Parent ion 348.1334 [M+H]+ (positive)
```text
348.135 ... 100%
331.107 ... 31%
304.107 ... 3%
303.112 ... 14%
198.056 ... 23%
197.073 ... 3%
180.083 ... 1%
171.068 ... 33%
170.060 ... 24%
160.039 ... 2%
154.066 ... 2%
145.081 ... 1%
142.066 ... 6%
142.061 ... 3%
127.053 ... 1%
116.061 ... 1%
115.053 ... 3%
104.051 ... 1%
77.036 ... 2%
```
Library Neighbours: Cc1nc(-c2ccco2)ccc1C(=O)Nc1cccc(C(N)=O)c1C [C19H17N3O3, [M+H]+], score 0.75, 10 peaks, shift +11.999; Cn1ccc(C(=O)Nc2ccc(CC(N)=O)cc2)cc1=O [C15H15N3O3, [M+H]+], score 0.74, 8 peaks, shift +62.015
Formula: C20H17N3O3
Fragments: 331.107 C20H15N2O3+; 303.112 C19H15N2O2+; 198.056 C12H8NO2+; 171.068 C11H9NO+; 170.060 C11H8NO+; 142.066 C10H8N+
Smiles: Cc1c(NC(=O)c2cccc(Oc3ccncc3)c2)cccc1C(N)=O
Name: 2-methyl-3-[3-(pyridin-4-yloxy)benzamido]benzamide
Instrument: Bruker timsTOF Pro 2
Collision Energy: 20/40/60 eV combined
Ccs: 178.1
